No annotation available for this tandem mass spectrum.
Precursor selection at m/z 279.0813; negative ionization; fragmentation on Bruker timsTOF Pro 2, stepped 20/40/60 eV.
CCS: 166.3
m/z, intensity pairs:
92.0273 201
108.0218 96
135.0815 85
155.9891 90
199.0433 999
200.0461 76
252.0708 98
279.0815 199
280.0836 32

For [M-H]- the neutral molecule weighs 279.0813 + 1.0073 = 280.0886.
There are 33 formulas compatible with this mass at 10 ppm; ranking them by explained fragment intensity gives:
C13H16N2O3S +1.5 ppm, 94%
C10H17FN2O4S -2.6 ppm, 94%
C11H21O4PS -4.4 ppm, 88%
C12H21ClO3S -5.1 ppm, 88%
C11H10F2N6O +0.6 ppm, 82%
Equal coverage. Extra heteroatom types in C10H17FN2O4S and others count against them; C13H16N2O3S stands (+1.5 ppm, RDBE 7).
The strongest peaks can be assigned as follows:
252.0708 C12H14NO3S-, loss of hydrogen cyanide (CHN)
199.0433 C9H11O3S-, loss of C4H4N2
135.0815 C9H11O-, loss of C4H4N2O2S
92.0273 C6H4O-, loss of C7H11N2O2S
Structural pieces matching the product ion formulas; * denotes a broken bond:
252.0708 *C1(NS(=O)(=O)c2ccc(OC(C)C)cc2)CC1
199.0433 *S(=O)(=O)c1ccc(OC(C)C)cc1
135.0815 *c1ccc(OC(C)C)cc1
92.0273 *Oc1ccc(*)cc1
The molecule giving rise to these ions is CC(C)Oc1ccc(S(=O)(=O)NC2(C#N)CC2)cc1 (C13H16N2O3S).
